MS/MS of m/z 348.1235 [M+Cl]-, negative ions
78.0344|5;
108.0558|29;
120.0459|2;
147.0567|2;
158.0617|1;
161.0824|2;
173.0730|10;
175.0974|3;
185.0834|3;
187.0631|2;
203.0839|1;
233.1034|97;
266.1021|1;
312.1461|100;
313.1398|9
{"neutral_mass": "313.1539", "formula": "C16H19N5O2", "fragments": "312.1461 C16H18N5O2-, 233.1034 C11H13N4O2-, 175.0974 C9H11N4-, 108.0558 C5H6N3-, 78.0344 C5H4N-", "neutral_losses": "ClH (hydrogen chloride) to 312.1461", "smiles": "Cc1nccc(NC2COCCC2NC(=O)c2ccncc2)n1", "instrument": "Bruker timsTOF Pro 2", "collision_energy": "40 eV", "ccs": "193.7"}
